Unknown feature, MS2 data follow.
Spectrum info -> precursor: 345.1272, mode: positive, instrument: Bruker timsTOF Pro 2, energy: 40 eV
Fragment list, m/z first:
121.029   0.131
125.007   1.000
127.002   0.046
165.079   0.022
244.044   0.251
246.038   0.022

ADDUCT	[M+H]+
FORMULA	C18H20N2O3S
SMILES	Cc1cscc1C(=O)Nc1ccc(C(=O)N2CCC(O)CC2)cc1
